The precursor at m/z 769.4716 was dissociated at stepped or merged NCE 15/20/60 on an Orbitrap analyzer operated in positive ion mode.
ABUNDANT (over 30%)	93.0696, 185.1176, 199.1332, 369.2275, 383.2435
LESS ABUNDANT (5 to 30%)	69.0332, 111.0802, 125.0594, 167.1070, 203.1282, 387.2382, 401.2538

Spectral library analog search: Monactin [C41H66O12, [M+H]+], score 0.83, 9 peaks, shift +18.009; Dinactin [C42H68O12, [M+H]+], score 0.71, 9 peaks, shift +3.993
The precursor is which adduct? [M+H]+
Elemental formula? C41H68O13
Precursor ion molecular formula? C41H69O13+
What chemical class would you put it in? Carboxylic acids and derivatives / Tetracarboxylic acids and derivatives
Translate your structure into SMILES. CCC(O)CC1CCC(C(C)C(=O)OC(C)CC2CCC(C(C)C(=O)OC(C)CC3CCC(C(C)C(=O)OC(C)CC4CCC(C(C)C(=O)O)O4)O3)O2)O1
